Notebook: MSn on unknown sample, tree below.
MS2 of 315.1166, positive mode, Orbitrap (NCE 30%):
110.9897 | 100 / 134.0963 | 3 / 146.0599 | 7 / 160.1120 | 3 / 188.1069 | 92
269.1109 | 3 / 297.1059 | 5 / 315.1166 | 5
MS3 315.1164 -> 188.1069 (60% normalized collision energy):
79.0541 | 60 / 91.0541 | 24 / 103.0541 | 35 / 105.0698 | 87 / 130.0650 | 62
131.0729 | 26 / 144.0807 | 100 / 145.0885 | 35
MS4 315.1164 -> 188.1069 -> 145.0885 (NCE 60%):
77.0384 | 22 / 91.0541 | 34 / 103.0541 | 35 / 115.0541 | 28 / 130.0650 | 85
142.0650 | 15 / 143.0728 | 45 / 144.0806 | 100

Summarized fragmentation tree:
C17H19N2O2S+ -(C5H5NOS)-> C12H14NO+ -(C2H3O)-> C10H11N+
Question: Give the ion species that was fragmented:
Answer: [M+H]+
Question: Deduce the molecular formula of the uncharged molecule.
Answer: C17H18N2O2S
Question: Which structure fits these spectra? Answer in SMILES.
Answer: Cc1cc(C)cc(N2CCC(NC(=O)c3cccs3)C2=O)c1
